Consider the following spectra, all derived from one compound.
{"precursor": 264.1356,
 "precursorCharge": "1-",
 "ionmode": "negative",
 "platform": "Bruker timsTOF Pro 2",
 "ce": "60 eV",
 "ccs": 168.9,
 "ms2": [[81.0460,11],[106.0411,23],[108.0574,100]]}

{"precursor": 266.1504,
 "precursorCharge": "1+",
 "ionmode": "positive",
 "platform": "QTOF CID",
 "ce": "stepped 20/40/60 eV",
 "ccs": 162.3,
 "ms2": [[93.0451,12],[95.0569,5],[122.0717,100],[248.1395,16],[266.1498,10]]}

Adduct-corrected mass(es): 265.1429 from 264.1356 as [M-H]-; 265.1431 from 266.1504 as [M+H]+.
Q: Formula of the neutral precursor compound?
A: C13H19N3O3
Q: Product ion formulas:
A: from the [M+H]+ precursor, 248.1395 C13H18N3O2+; 122.0717 C6H8N3+; 93.0451 C5H5N2+
Q: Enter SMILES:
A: Cc1cnc(NCC(C(=O)O)C2CCOCC2)nc1
Q: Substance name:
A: 3-[(5-methylpyrimidin-2-yl)amino]-2-(oxan-4-yl)propanoic acid
